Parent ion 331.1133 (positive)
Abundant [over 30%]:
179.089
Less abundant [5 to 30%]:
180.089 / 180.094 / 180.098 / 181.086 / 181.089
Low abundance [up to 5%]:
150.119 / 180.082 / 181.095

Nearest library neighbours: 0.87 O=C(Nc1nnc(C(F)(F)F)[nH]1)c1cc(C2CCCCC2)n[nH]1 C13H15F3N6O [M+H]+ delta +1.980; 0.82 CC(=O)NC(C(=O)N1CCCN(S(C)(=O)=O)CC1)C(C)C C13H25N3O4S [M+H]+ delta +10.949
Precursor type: [M+H]+
Which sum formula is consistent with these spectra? C14H22N2O3S2
Exercise: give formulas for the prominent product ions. 180.098 C11H16S+; 179.089 C11H15S+
Best-matching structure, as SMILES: CNS(=O)(=O)CC(=O)NCc1cc2c(s1)CCC(C)(C)C2
MS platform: Bruker timsTOF Pro 2
Which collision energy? 20 eV
CCS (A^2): 259.9
